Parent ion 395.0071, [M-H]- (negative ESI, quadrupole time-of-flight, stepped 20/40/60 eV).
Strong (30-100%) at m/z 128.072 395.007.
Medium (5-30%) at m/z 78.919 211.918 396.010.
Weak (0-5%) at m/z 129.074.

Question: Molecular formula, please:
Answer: C16H17BrN2O3S
Question: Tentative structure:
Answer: C1CC(C(=O)O)CCN1C(=O)CCc1nc2cc(Br)ccc2s1
